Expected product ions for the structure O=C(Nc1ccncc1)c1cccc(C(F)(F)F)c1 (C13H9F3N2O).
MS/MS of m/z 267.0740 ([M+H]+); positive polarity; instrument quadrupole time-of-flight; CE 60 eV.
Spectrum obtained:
High (>30%): 145.0264 [C7H4F3+]
Mid (5-30%): 95.0292, 96.0445, 125.0199 [C7H3F2+]
Low (<5%): 75.0225 [C6H3+], 173.0252
Ion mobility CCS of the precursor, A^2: 161.4
